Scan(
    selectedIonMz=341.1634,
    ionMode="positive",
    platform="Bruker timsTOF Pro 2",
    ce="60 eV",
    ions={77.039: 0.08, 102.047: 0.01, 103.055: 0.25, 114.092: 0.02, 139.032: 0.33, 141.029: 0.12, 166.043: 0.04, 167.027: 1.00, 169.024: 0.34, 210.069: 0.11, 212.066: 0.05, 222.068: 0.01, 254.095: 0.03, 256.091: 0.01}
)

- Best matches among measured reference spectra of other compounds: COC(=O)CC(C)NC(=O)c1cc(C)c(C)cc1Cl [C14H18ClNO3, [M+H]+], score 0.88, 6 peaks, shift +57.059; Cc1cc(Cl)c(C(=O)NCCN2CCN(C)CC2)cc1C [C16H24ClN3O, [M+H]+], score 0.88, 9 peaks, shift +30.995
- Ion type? [M+H]+
- Formula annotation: C17H25ClN2O3
- Write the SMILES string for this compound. Cc1cc(Cl)c(C(=O)N(CCO)CCN2CCOCC2)cc1C
